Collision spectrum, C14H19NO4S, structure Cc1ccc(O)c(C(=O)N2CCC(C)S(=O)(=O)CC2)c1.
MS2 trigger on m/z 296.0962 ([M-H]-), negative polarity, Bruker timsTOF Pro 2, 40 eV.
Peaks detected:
90.9864:100[C2H3O2S-] 107.0506:19[C7H7O-] 63.9634:16[O2S-] 176.0722:14[C10H10NO2-] 204.1026:12[C12H14NO2-] 150.0559:10[C8H8NO2-] 132.0453:6[C8H6NO-] 64.9708:3[HO2S-]
CCS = 166.8
